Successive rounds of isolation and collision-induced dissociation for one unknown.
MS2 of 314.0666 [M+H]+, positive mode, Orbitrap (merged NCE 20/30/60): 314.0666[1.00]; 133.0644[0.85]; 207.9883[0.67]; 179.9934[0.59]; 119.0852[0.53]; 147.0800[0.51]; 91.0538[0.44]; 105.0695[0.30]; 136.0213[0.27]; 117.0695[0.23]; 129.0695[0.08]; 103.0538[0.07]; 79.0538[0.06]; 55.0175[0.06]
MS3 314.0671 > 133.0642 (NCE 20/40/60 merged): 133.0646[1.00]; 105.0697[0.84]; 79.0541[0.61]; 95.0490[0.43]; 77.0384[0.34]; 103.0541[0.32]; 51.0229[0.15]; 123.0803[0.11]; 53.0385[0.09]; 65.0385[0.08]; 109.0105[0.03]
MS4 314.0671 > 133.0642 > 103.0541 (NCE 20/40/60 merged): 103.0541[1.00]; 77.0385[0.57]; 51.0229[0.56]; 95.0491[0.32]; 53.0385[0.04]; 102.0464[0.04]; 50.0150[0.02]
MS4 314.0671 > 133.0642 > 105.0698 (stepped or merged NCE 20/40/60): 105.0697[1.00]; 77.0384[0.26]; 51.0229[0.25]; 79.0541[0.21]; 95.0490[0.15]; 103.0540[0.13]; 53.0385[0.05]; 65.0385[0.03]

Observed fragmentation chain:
C17H16NOS2+ -(C8H7NS2)-> C9H9O+ -(CH2O)-> C8H7+
C17H16NOS2+ -(C8H7NS2)-> C9H9O+ -(CO)-> C8H9+
Formula	C17H15NOS2
Smiles	Cc1ccc(C(=O)CSc2nc3ccccc3s2)c(C)c1
Name	2-(1,3-benzothiazol-2-ylsulfanyl)-1-(2,4-dimethylphenyl)ethanone
